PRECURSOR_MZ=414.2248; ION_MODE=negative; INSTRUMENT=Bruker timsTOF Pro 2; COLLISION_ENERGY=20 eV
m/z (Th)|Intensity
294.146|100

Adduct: [M+HCOO]-
Formula: C18H31N3O5
Fragments: 294.146 C14H20N3O4-
Smiles: CC(C)(C)OC(=O)NC1CCCCCC1NC(=O)CCN1CCOC1=O
